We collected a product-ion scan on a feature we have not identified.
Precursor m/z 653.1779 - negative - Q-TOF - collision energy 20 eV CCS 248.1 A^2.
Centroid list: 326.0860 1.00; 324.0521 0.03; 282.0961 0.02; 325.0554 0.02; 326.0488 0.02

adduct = [2M-H]-
formula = C18H17NO3S
groups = carboxylic acid, amide, benzene ring
smiles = Cc1ccc(C(=O)N2CC(C(=O)O)C2)c(Sc2ccccc2)c1
